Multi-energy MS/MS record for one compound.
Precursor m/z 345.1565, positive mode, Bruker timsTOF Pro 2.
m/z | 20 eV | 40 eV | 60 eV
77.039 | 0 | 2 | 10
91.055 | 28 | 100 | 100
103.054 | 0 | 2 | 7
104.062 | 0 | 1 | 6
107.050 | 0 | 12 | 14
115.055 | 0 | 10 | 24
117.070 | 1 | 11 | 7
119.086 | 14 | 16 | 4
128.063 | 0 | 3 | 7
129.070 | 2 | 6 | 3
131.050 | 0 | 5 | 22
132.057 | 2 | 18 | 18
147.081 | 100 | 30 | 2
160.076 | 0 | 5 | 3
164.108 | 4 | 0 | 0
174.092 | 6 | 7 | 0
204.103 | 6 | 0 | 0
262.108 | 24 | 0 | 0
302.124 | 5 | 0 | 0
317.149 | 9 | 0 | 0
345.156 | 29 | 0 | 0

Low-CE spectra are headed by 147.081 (C10H11O+); high-CE spectra are headed by 91.055 (C7H7+).
- Ionized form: [M+H]+
- Major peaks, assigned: 147.081 C10H11O+; 132.057 C7H6N3+; 131.050 C9H7O+; 119.086 C9H11+; 117.070 C9H9+; 115.055 C9H7+; 107.050 C7H7O+; 91.055 C7H7+
- Formula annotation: C17H20N4O4
- Which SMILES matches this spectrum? COc1ccccc1C1(NC(=O)c2cn(C3COCC3O)nn2)CC1
